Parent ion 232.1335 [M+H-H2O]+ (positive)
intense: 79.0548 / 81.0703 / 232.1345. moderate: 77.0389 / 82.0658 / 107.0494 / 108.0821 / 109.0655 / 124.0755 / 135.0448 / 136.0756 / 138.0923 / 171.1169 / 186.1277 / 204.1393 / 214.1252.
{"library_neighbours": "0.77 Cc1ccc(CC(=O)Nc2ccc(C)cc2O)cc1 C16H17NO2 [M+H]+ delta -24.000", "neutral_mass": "249.1365", "formula": "C14H19NO3", "name": "(1RS,1'RS&,2RS,2'RS&)-2'-(1-methyl-3-methylidenecyclobutaneamido)-[1,1'-bi(cyclopropane)]-2-carboxylic acid", "smiles": "C1(C(=O)O)CC1C1CC1NC(=O)C1(C)CC(=C)C1", "instrument": "Bruker timsTOF Pro 2", "collision_energy": "20 eV", "ccs": "157.8"}
